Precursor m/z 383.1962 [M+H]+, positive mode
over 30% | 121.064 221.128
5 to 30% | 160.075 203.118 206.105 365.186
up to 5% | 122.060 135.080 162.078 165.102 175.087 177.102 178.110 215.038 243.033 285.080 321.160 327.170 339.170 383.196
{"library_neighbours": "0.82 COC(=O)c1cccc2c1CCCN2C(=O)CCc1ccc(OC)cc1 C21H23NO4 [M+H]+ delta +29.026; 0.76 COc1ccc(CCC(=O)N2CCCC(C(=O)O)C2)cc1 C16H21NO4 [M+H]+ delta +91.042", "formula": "C22H26N2O4", "fragments": "365.186 C22H25N2O3+; 221.128 C12H17N2O2+; 206.105 C11H14N2O2+; 203.118 C12H15N2O+; 177.102 C10H13N2O+; 160.075 C10H10NO+; 135.080 C9H11O+; 121.064 C8H9O+", "smiles": "COc1ccc(CCC(=O)Nc2ccc(OC)c(N3CCCCC3=O)c2)cc1", "instrument": "Orbitrap ID-X", "collision_energy": "NCE 45%"}
